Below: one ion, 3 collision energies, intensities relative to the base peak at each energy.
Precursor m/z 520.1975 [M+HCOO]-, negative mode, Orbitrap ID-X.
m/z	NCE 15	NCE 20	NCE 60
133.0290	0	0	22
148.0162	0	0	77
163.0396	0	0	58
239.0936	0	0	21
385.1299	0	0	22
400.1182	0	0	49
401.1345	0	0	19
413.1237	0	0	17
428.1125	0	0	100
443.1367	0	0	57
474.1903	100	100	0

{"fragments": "474.1903 C28H28NO6-; 443.1367 C26H21NO6-; 133.0290 C8H5O2-", "formula": "C28H29NO6", "name": "STAT3-IN-1", "smiles": "COc1cc(C=Cc2ccc(NC(=O)C=Cc3cc(OC)c(OC)c(OC)c3)cc2)cc(OC)c1"}
